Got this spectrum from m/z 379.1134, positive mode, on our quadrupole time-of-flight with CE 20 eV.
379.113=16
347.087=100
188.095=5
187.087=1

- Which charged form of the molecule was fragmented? [M+H]+
- Formula: C18H19FN2O4S
- Main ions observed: 347.087 C17H16FN2O3S+
- From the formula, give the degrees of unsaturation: 10
- Proposed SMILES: COCCN1C(=O)CCc2cc(NS(=O)(=O)c3ccccc3F)ccc21
- Identify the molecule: 2-fluoro-N-[1-(2-methoxyethyl)-2-oxo-1,2,3,4-tetrahydroquinolin-6-yl]benzene-1-sulfonamide
